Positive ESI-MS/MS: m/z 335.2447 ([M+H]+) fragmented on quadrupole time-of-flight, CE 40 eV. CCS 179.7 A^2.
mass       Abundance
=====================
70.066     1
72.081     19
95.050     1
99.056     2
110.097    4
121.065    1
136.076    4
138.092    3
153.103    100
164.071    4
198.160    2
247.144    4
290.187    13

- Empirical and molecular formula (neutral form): C18H30N4O2
- Give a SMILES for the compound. CN(C)CCN1CCC(NC(=O)N2CCCc3occc3C2)CC1
- Compound: N-{1-[2-(dimethylamino)ethyl]piperidin-4-yl}-4H,5H,6H,7H,8H-furo[3,2-c]azepine-5-carboxamide
